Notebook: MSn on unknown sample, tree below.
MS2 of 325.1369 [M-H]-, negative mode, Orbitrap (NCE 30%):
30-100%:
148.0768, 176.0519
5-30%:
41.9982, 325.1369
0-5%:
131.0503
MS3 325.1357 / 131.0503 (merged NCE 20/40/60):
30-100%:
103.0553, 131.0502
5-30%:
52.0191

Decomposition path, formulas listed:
C19H18FN2O2-, minus C10H11FN2O gives C9H7O-
- Assigned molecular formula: C19H19FN2O2
- Which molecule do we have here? N-[1-(4-fluorophenyl)-5-oxopyrrolidin-3-yl]-3-phenylpropanamide
- In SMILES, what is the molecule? O=C(CCc1ccccc1)NC1CC(=O)N(c2ccc(F)cc2)C1
